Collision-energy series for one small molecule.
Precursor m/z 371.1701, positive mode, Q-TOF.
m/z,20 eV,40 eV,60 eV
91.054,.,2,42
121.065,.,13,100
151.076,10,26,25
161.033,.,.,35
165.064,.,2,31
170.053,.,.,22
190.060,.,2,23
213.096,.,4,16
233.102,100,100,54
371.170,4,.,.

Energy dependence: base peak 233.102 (C9H12F3N4+) at low CE -> 121.065 (C8H9O+) at high CE.
1. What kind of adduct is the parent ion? [M+H]+
2. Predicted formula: C17H21F3N4O2
3. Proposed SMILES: COc1ccc(CN(C)c2nc(N(C)C)cc(C(F)(F)F)n2)c(OC)c1
